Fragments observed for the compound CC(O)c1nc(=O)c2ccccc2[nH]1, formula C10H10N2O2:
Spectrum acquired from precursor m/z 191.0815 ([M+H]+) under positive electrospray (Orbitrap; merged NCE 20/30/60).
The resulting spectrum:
54.0337:13 65.0383:7 92.0492:16 120.0442:6 130.0651:6 155.0602:6 173.0711:100 191.0817:32
